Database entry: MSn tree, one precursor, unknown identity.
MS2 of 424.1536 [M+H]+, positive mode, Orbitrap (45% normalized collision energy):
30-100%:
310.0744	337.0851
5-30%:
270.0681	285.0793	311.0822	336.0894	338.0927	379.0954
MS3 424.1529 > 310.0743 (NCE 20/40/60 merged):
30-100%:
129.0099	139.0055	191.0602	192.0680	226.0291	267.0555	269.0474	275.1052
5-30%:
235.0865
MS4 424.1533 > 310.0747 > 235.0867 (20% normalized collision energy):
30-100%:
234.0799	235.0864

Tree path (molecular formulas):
C22H23ClN5O2+ -(C5H10N2O)-> C17H13ClN3O+
Question: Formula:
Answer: C22H22ClN5O2
Question: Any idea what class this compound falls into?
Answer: 1,4-benzodiazepines
Question: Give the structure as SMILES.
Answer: CCNC(=O)CC1N=C(c2ccc(Cl)cc2)c2cc(OC)ccc2-n2c(C)nnc21
